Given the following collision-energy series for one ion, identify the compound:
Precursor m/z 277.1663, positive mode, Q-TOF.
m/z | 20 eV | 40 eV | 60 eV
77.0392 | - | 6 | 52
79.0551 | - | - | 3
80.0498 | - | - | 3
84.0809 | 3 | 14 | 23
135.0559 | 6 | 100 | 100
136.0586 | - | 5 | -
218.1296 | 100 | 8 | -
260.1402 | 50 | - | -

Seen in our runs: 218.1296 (C12H16N3O+) tops the low-energy scan, 135.0559 (C7H7N2O+) tops the high-energy scan.
Adduct: [M+H]+
Fragments: 260.1402 C14H18N3O2+, 218.1296 C12H16N3O+, 135.0559 C7H7N2O+, 84.0809 C5H10N+, 77.0392 C6H5+
Formula: C14H20N4O2
Smiles: NC(=O)CC1CCCCN1C(=O)c1cc(C2CC2)[nH]n1
